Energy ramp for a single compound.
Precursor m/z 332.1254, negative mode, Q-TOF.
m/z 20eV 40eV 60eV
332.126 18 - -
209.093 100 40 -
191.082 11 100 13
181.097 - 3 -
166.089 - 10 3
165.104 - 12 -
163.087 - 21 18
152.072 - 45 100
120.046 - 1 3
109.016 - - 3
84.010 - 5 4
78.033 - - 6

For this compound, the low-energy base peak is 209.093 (C10H13N2O3-) and the high-energy base peak is 152.072 (C8H10NO2-).
Question: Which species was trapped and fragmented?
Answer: [M-H]-
Question: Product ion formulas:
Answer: 209.093 C10H13N2O3-; 191.082 C10H11N2O2-; 165.104 C9H13N2O-; 163.087 C9H11N2O-; 152.072 C8H10NO2-
Question: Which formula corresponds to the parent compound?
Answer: C16H19N3O5
Question: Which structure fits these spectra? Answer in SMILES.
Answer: O=C(CN1C(=O)C2CCCCC2C1=O)NC(=O)NCc1ccco1
